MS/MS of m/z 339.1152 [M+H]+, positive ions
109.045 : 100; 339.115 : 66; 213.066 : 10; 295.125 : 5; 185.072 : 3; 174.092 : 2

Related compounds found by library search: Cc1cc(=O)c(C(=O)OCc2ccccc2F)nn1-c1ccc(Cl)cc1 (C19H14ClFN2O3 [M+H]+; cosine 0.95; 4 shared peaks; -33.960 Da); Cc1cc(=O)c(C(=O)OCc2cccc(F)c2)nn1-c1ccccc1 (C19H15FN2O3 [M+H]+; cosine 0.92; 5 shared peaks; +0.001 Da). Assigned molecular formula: C19H15FN2O3. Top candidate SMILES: Cc1cc(=O)c(C(=O)OCc2ccccc2F)nn1-c1ccccc1. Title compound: (2-fluorophenyl)methyl 6-methyl-4-oxo-1-phenyl-1,4-dihydropyridazine-3-carboxylate. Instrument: Bruker timsTOF Pro 2. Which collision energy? 20 eV.
